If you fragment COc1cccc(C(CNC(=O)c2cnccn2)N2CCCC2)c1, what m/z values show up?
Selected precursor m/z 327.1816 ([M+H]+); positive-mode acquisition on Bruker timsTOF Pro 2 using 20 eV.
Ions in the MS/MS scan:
72.081 -> 7 <C4H10N+>
121.065 -> 2 <C8H9O+>
238.098 -> 37 <C14H12N3O+>
256.109 -> 100 <C14H14N3O2+>
327.182 -> 35 <C18H23N4O2+>
Collision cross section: 178.8
